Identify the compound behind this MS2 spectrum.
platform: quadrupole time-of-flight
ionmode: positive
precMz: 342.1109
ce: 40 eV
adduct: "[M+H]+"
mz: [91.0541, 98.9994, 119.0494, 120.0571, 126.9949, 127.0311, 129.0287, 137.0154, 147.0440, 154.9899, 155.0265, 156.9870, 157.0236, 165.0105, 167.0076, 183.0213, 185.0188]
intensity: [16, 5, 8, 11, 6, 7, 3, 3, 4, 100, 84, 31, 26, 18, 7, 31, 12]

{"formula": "C16H20ClNO5", "smiles": "CCOc1cc(Cl)ccc1C(=O)N1CCC(COC)(C(=O)O)C1", "name": "1-(4-chloro-2-ethoxybenzoyl)-3-(methoxymethyl)pyrrolidine-3-carboxylic acid"}
